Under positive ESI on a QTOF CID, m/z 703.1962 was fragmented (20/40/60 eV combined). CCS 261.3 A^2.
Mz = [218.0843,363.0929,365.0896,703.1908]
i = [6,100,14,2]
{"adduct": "[2M+Na]+", "neutral_mass": "340.1028", "formula": "C14H20N4O2S2"}
